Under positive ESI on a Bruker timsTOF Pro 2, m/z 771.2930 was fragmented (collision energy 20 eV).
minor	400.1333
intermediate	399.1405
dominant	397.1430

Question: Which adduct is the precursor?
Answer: [2M+Na]+
Question: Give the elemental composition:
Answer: C17H22N6O2S
